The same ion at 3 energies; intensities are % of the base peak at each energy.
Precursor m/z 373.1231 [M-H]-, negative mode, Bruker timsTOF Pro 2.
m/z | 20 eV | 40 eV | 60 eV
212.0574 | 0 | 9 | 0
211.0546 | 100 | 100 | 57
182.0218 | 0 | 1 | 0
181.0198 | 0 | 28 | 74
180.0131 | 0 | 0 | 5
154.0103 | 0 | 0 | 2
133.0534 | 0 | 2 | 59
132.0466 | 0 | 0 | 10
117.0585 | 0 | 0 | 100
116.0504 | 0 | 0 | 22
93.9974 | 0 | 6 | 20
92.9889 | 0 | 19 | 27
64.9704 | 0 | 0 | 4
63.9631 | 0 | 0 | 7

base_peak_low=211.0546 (C9H11N2O2S-); base_peak_high=117.0585 (C8H7N-)
Formula	C19H22N2O4S
Smiles	CNS(=O)(=O)c1ccc2c(c1)CCN2C(=O)CC(O)Cc1ccccc1
